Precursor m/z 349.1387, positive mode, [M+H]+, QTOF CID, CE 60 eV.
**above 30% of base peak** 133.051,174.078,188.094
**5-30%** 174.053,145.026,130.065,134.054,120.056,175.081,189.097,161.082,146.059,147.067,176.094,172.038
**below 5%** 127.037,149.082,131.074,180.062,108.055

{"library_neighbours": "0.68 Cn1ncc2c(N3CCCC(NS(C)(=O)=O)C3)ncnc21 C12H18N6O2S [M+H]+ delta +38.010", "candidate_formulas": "C16H15F3N6 (+1.1 ppm), C18H21FN2O2S (+1.9 ppm), C17H20F4O3 (-9.9 ppm); 86 CHNOPSFCl formulas within 10 ppm", "formula": "C16H15F3N6", "fragments": "188.094 C9H10N5+, 174.078 C8H8N5+, 174.053 C8H7F3N+, 161.082 C8H9N4+, 146.059 C7H6N4+, 145.026 C7H4F3+, 133.051 C6H5N4+, 130.065 C9H8N+", "smiles": "Cn1ncc2c(NC3CN(c4ccc(C(F)(F)F)cc4)C3)ncnc21", "name": "N-{1-methyl-1H-pyrazolo[3,4-d]pyrimidin-4-yl}-1-[4-(trifluoromethyl)phenyl]azetidin-3-amine"}
